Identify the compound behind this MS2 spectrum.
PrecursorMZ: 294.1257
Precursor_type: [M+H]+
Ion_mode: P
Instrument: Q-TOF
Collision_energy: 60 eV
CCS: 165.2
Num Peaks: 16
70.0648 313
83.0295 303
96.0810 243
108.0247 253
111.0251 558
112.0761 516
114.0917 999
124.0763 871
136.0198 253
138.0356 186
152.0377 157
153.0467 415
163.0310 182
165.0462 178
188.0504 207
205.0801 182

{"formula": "C14H16FN3O3", "smiles": "O=C1C(Nc2nc3cc(F)ccc3o2)CCCN1CCO", "name": "3-[(5-fluoro-1,3-benzoxazol-2-yl)amino]-1-(2-hydroxyethyl)piperidin-2-one"}
